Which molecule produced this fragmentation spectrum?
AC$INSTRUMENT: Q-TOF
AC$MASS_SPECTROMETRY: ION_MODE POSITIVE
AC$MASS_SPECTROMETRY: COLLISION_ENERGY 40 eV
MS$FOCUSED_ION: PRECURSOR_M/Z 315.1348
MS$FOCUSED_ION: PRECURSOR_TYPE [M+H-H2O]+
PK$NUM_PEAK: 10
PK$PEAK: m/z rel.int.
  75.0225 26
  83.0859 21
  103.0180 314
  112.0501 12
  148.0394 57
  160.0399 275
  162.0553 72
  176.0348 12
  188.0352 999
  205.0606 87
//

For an [M+H-H2O]+ ion, the uncharged species has mass 315.1348 + 17.0033 = 332.1381 Da.
Candidates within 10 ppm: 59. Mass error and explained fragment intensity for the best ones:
C10H20N8O3S +0.5 ppm, 93%
C14H21FN2O6 -0.8 ppm, 78%
C17H20N2O5 +2.6 ppm, 98%
C12H21ClN6O3 +5.2 ppm, 83%
The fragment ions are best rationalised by C17H20N2O5 (delta +2.6 ppm, RDBE 9).
The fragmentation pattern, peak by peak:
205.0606 C10H9N2O3+, loss of C7H10O
188.0352 C10H6NO3+, loss of C7H13NO
162.0553 C9H8NO2+, loss of C8H11NO2
160.0399 C9H6NO2+, loss of C8H13NO2
148.0394 C8H6NO2+, loss of C9H13NO2
103.0180 C7H3O+, loss of C10H16N2O3
Cleaved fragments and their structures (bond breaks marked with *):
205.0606 *NC(=O)c1ccc2c(c1)C(=O)N(C)C2=O
188.0352 *C(=O)c1ccc2c(c1)C(=O)N(C)C2=O
162.0553 *c1ccc2c(c1)C(=O)N(C)C2=O
160.0399 *c1ccc2c(c1)C(=O)N(C)C2=O
So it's CCC(CC)(CNC(=O)c1ccc2c(c1)C(=O)N(C)C2=O)C(=O)O, which fits C17H20N2O5.
